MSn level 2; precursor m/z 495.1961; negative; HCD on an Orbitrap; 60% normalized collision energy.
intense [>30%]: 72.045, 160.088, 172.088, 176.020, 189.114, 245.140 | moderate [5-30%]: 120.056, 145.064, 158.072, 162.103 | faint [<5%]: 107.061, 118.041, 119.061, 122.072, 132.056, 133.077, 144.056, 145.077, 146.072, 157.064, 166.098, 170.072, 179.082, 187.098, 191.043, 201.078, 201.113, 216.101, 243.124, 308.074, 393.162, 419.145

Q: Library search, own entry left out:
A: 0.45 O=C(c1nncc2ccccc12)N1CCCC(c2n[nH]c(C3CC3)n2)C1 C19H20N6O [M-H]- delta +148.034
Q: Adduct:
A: [M+HCOO]-
Q: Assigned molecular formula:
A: C21H25F3N6O2
Q: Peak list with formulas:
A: 245.140 C13H17N4O-; 189.114 C10H13N4-; 172.088 C10H10N3-; 160.088 C9H10N3-; 72.045 C3H6NO-
Q: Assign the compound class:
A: Pyridopyrimidines
Q: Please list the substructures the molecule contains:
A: amide; methoxy; pyridine; pyrrolidine; pyrimidine; trifluoromethyl
Q: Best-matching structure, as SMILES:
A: C(F)(F)(F)c1cc(N2CCc3ncnc(NC4CCN(C(=O)CC)C4)c3C2)cnc1OC
Q: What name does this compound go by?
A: Leniolisib
